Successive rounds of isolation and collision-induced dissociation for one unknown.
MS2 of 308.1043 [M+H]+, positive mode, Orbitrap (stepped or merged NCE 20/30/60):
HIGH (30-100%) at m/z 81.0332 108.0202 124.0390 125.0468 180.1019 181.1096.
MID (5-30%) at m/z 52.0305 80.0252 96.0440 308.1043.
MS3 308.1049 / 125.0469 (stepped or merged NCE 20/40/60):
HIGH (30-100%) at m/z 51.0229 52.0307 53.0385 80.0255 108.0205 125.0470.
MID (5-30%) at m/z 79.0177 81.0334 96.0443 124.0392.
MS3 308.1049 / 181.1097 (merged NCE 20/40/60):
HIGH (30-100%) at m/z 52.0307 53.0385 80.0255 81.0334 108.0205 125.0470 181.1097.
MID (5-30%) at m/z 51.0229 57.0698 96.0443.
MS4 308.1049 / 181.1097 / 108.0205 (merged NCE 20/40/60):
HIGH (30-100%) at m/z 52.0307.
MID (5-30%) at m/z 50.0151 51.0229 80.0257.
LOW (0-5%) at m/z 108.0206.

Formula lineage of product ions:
C16H19ClNO3+, minus C10H12ClO gives C6H7NO2+
C16H19ClNO3+, minus C6H4ClO gives C10H15NO2+, minus C4H11N gives C6H4O2+
What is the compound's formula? C16H18ClNO3
Suggested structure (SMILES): CCC(C)NC(=O)c1ccc(COc2ccc(Cl)cc2)o1
